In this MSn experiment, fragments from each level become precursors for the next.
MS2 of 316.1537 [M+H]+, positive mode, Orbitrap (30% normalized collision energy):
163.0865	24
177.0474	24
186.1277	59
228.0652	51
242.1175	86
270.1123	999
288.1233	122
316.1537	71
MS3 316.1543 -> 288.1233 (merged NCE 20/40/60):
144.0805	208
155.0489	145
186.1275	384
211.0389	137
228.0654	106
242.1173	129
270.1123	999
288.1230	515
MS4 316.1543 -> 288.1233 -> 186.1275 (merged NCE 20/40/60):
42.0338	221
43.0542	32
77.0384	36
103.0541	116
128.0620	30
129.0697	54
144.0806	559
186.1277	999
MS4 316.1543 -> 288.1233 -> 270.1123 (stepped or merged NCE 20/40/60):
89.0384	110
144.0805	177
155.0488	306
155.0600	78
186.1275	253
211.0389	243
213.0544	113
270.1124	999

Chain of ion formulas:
C18H22NO4+ -(C2H4)-> C16H18NO4+ -(C3H2O4)-> C13H16N+
C18H22NO4+ -(C2H4)-> C16H18NO4+ -(H2O)-> C16H16NO3+
1. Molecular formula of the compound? C18H21NO4
2. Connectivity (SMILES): CCCn1c(C)c(C(=O)OCC)c(O)c(-c2ccccc2)c1=O
